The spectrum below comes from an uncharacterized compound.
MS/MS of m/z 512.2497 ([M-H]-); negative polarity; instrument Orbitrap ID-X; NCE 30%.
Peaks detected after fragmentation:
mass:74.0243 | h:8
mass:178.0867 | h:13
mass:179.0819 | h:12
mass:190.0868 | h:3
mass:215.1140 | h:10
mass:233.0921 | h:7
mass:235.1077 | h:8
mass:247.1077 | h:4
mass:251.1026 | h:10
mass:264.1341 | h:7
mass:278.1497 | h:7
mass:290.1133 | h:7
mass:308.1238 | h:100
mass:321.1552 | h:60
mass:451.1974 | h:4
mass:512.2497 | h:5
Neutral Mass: 513.2587
Precursor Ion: C26H34N5O6-
Fragments: 321.1552 C15H21N4O4-; 179.0819 C9H11N2O2-; 178.0867 C10H12NO2-
Formula: C26H35N5O6
Rdbe: 12
Class: Carboxylic acids and derivatives / Amino acids, peptides, and analogues
Groups: amide; phenol; alcohol; primary amine; benzene ring
Name: DAMGO
Smiles: C(CO)NC(=O)C(Cc1ccccc1)N(C)C(=O)CNC(=O)C(C)NC(=O)C(N)Cc1ccc(O)cc1
